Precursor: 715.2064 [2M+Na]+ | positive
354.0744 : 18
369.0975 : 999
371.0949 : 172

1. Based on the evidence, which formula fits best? C18H19ClN2O3
2. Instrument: Bruker timsTOF Pro 2
3. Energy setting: 60 eV
4. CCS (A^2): 252.9
